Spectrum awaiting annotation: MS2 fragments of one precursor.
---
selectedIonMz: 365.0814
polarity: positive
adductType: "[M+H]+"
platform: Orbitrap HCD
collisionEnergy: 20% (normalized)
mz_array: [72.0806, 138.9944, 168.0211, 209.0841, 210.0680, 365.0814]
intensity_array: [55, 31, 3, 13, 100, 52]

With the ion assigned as [M+H]+, the free molecule has mass 365.0814 - 1.0073 = 364.0741.
Taking C18H18Cl2N2O2 from the 71 candidates at 5 ppm (-1.1 ppm error, RDBE 10).
Fragment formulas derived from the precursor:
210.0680 C11H13ClNO+, loss of C7H6ClNO
209.0841 C11H14ClN2+, loss of C7H5ClO2
138.9944 C7H4ClO+, loss of C11H15ClN2O
72.0806 C4H10N+, loss of C14H9Cl2NO2
Structure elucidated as O=C(NCCCCNC(=O)c1cccc(Cl)c1)c1cccc(Cl)c1; its formula is C18H18Cl2N2O2.
